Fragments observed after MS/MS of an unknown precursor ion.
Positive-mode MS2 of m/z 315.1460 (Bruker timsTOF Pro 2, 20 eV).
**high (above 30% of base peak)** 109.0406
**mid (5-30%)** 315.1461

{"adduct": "[M+H]+", "formula": "C16H18N4O3", "smiles": "CCCOc1ccc(-c2noc(-c3cc(C)[nH]n3)n2)cc1OC"}
